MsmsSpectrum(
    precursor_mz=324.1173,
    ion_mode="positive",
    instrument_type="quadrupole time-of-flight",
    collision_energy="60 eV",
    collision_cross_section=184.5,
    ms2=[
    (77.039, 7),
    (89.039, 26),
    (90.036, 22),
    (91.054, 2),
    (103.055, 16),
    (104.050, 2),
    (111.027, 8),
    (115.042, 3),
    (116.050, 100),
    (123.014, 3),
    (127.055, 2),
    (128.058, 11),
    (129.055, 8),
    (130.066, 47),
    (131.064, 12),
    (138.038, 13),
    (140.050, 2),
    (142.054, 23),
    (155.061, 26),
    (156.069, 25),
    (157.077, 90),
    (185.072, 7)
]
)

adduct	[M+H]+
formula	C18H17N3OS
smiles	CSc1ccc(NC(=O)c2cccc(-n3ccc(C)n3)c2)cc1
